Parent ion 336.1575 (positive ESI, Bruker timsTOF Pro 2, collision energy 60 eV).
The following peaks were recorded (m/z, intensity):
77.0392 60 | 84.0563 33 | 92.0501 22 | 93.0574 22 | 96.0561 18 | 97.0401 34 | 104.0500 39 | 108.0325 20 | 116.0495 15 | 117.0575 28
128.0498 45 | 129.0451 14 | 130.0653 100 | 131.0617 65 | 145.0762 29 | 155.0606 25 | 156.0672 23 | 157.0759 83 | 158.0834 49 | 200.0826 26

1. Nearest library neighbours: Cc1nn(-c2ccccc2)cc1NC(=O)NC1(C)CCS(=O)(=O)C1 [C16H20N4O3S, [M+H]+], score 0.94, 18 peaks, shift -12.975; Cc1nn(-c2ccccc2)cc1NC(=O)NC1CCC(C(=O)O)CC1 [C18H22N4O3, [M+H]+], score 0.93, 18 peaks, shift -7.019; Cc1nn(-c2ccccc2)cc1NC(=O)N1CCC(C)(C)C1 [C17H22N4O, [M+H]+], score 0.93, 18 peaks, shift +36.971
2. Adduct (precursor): [M+H]+
3. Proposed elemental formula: C17H17N7O
4. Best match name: 1-[1-(2-cyanoethyl)-1H-pyrazol-3-yl]-3-(3-methyl-1-phenyl-1H-pyrazol-4-yl)urea
5. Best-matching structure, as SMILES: Cc1nn(-c2ccccc2)cc1NC(=O)Nc1ccn(CCC#N)n1
